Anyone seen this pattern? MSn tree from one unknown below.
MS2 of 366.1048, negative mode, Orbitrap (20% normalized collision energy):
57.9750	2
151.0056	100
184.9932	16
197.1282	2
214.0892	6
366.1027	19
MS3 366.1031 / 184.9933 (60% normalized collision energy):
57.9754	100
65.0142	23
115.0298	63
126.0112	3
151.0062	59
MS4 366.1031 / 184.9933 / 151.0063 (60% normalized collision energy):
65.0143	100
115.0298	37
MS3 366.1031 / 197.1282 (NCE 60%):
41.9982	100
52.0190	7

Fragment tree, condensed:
C17H21ClN3O2S-, minus C10H15NO2 gives C7H6ClN2S-, minus H2S gives C7H4ClN2-
1. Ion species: [M-H]-
2. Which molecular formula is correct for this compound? C17H22ClN3O2S
3. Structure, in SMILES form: CCCCCCNC(=O)CC1SC(Nc2ccc(Cl)cc2)=NC1=O
